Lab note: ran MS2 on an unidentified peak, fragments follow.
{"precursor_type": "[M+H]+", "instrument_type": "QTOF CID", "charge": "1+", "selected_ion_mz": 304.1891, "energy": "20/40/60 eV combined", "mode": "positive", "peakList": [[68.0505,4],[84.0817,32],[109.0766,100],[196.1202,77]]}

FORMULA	C14H21N7O
NAME	1-{1-[(3,5-dimethyl-1H-pyrazol-4-yl)methyl]piperidin-3-yl}-1H-1,2,4-triazole-3-carboxamide
SMILES	Cc1n[nH]c(C)c1CN1CCCC(n2cnc(C(N)=O)n2)C1
